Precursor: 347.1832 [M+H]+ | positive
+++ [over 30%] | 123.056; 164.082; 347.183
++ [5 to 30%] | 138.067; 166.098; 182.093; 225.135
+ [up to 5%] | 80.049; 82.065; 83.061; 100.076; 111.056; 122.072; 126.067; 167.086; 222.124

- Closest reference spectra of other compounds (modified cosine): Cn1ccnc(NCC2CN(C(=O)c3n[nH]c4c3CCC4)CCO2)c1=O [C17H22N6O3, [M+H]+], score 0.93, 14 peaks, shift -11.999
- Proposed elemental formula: C16H22N6O3
- Which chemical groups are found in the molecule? amide, morpholine, pyrazole
- Putative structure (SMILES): CCc1cc(C(=O)N2CCOC(CNc3nccn(C)c3=O)C2)[nH]n1
- MS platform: Bruker timsTOF Pro 2
- Energy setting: 20/40/60 eV combined
- Collision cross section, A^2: 183.5
